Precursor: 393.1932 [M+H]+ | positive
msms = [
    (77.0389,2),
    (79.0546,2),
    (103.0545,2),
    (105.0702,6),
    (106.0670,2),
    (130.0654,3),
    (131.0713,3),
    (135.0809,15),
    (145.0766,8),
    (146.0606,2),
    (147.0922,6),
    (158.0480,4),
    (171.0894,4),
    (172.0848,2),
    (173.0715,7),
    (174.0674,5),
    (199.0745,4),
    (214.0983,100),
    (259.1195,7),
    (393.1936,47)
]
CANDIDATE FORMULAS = C18H33Cl2F3O (-0.3 ppm), C22H24N4O3 (+2.8 ppm), C14H28N6O5S (+4.4 ppm); 87 CHNOPSFCl formulas within 10 ppm
FORMULA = C22H24N4O3
SMILES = C(=O)(NC(C)c1ccccc1OC)C(=O)Nc1cc(C)nn1-c1ccc(C)cc1
NAME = N'-[1-(2-methoxyphenyl)ethyl]-N-[3-methyl-1-(4-methylphenyl)-1H-pyrazol-5-yl]ethanediamide
INSTRUMENT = Bruker timsTOF Pro 2
COLLISION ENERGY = 20/40/60 eV combined
CCS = 207.1
